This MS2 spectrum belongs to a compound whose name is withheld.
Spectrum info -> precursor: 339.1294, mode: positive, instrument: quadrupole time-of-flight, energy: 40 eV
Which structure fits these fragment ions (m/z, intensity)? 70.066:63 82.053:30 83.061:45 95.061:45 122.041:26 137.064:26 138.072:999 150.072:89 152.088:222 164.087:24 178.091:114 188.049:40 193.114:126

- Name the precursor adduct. [M+H]+
- Give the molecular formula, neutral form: C15H19FN4O2S
- Does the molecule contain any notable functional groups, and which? aniline nitrogen; sulfonamide; benzene ring; piperazine; imidazole; aryl fluoride
- Give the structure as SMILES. CC1CN(c2cccc(F)c2)CCN1S(=O)(=O)c1cn(C)cn1
